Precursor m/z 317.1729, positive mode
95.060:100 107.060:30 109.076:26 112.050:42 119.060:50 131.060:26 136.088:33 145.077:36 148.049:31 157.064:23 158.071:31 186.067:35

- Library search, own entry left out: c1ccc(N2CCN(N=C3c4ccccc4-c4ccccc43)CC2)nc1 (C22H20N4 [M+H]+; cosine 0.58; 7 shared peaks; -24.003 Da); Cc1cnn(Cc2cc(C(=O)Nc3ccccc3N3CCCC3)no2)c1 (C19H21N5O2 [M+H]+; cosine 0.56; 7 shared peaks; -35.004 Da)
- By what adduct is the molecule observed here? [M+H]+
- Exact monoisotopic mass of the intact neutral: 316.1648
- Deduce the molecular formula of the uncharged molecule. C15H20N6O2
- Groups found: lactam, pyrazole, pyrimidine
- Top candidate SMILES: C1(=O)CCC(Nc2cc(OCC)ncn2)C(c2cnn(C)c2)N1
- Identity: (5R,6S)-5-[(6-ethoxypyrimidin-4-yl)amino]-6-(1-methyl-1H-pyrazol-4-yl)piperidin-2-one
- Which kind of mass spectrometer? Bruker timsTOF Pro 2
- Collision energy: 60 eV
- CCS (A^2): 175.3
